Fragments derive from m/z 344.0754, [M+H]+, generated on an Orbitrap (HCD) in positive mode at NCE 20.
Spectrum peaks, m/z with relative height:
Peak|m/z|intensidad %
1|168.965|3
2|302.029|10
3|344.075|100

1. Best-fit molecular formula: C17H18BrN3
2. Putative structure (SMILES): CC(C)n1c(NCc2ccc(Br)cc2)nc2ccccc21
3. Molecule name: N-[(4-BROMOPHENYL)METHYL]-1-(PROPAN-2-YL)-1H-1,3-BENZODIAZOL-2-AMINE
